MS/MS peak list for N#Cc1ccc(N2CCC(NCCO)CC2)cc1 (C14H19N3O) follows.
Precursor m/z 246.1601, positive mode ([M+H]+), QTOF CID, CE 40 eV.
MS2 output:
```text
102.034; 34 [C7H4N+]
129.045; 100 [C8H5N2+]
131.061; 77 [C8H7N2+]
143.061; 30 [C9H7N2+]
157.077; 67 [C10H9N2+]
170.084; 12 [C11H10N2+]
183.091; 11 [C12H11N2+]
185.107; 55 [C12H13N2+]
```
